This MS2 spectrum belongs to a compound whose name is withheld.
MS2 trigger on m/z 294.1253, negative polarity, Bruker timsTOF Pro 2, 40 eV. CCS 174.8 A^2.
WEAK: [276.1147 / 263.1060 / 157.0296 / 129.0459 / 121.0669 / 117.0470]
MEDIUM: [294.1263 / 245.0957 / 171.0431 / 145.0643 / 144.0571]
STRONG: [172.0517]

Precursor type [M-H]-; M(neutral) = 294.1253 + 1.0073 = 295.1326 Da.
Even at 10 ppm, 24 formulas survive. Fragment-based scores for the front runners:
C10H17N9S -0.6 ppm, 90%
C17H17N3O2 +1.7 ppm, 100%
C14H18FN3O3 -2.2 ppm, 100%
C10H14FN9O +6.9 ppm, 93%
Tied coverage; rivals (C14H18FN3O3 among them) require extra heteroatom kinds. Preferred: C17H17N3O2, +1.7 ppm, RDBE 11.
Peak-by-peak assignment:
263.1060 C16H13N3O-, loss of CH3O
245.0957 C16H11N3-, loss of CH5O2
172.0517 C9H6N3O-, loss of C8H10O
144.0571 C8H6N3-, loss of C9H10O2
129.0459 C8H5N2-, loss of C9H11NO2
Conclusion: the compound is c1cc(C(=O)Nc2ccc(C)c3cn[nH]c23)ccc1COC, formula C17H17N3O2.
